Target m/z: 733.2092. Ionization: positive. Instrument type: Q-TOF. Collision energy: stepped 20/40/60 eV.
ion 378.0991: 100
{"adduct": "[2M+Na]+", "neutral_mass": "355.1090", "formula": "C16H21NO6S", "precursor_ion": "C32H42N2NaO12S2+", "fragments": "378.0991 C16H21NNaO6S+"}
